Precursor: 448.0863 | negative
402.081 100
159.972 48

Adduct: [M+HCOO]-
Candidate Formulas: C18H20F3NO2S2 (-1.6 ppm), C17H23Cl2N3O2S (-1.8 ppm), C13H18N5O8P (-3.0 ppm), C11H21N3O11S (-3.9 ppm); 93 CHNOPSFCl formulas within 5 ppm
Formula: C17H23Cl2N3O2S
Smiles: O=C(NCC1(N2CCOCC2)CCSCC1)Nc1ccc(Cl)c(Cl)c1
Instrument: Orbitrap ID-X
Collision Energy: 20% (normalized)
